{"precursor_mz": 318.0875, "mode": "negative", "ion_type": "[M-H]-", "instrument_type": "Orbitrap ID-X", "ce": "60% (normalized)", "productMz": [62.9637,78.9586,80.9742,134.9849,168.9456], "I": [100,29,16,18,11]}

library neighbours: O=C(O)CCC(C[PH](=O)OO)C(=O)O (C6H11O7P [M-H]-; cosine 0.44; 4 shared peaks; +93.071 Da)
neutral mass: 319.0950
formula: C9H23NO7P2
name: Ibandronic Acid
smiles: CCCCCN(C)CCC(O)(P(=O)(O)O)P(=O)(O)O
